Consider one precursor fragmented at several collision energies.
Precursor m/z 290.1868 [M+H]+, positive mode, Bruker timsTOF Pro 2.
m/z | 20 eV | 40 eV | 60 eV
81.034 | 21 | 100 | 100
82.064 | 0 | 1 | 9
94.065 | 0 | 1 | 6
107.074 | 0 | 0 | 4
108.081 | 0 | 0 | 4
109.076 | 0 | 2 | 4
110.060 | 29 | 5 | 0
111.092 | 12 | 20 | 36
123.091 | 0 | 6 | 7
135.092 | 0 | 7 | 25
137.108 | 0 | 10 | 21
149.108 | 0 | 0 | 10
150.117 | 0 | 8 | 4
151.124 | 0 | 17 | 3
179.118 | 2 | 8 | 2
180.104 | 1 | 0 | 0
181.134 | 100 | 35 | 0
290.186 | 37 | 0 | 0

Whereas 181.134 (C10H17N2O+) is the most intense fragment under gentle conditions, 81.034 (C5H5O+) prevails under harsh ones.
fragments: 181.134 C10H17N2O+, 151.124 C9H15N2+, 149.108 C9H13N2+, 137.108 C8H13N2+, 135.092 C8H11N2+, 111.092 C6H11N2+, 110.060 C6H8NO+, 81.034 C5H5O+
formula: C16H23N3O2
smiles: Cc1nn(C)c(C)c1C1OCCC1CNCc1ccco1
name: [(furan-2-yl)methyl]({[(2S,3R)-2-(1,3,5-trimethyl-1H-pyrazol-4-yl)oxolan-3-yl]methyl})amine
